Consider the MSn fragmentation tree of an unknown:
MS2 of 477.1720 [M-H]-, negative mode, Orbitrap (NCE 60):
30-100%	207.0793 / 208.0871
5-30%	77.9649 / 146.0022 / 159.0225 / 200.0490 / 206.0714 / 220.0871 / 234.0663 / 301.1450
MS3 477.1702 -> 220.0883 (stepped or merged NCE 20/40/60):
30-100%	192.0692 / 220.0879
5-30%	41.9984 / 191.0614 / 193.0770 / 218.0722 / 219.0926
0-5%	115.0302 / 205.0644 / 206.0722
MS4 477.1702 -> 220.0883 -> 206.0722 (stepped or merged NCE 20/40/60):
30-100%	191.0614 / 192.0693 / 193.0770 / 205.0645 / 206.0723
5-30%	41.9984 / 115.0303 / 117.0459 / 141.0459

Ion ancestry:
C24H25N6O3S- -(C10H15N3O3S)-> C14H10N3- -(CH2)-> C13H8N3-
- Suggest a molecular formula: C24H26N6O3S
- Best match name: N-[4-(1H-1,3-BENZODIAZOL-2-YL)PHENYL]-1-[(1-ETHYL-1H-IMIDAZOL-4-YL)SULFONYL]PIPERIDINE-3-CARBOXAMIDE
- Write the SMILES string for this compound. CCn1cnc(S(=O)(=O)N2CCCC(C(=O)Nc3ccc(-c4nc5ccccc5[nH]4)cc3)C2)c1
